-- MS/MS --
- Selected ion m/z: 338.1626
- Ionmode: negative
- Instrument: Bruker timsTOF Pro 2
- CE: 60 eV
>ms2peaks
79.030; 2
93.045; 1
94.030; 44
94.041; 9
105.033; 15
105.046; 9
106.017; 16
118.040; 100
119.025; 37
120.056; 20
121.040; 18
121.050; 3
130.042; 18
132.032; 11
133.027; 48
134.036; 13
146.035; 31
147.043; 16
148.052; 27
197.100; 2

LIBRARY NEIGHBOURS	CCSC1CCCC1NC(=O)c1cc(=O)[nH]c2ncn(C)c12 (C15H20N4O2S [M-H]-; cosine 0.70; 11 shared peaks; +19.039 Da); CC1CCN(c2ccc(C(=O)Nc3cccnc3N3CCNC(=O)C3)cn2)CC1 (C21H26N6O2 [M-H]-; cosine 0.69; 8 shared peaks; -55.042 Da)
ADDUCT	[M-H]-
NEUTRAL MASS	339.1695
FORMULA	C18H21N5O2
GROUPS	amide; pyridine; imidazole
SMILES	Cn1cnc2[nH]c(=O)cc(C(=O)NCc3cnccc3C(C)(C)C)c21
